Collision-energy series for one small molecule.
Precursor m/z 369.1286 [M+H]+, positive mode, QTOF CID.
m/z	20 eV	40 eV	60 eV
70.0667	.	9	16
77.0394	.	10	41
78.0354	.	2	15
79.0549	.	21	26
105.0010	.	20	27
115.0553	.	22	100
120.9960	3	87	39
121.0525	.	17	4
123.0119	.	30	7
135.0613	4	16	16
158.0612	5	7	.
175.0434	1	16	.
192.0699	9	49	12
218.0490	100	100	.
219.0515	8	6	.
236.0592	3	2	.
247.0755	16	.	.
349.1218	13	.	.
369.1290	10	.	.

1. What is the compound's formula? C17H21FN2O4S
2. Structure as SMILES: COC1CS(=O)(=O)C2CN(C(=O)NC3CC3(F)c3ccccc3)CC12
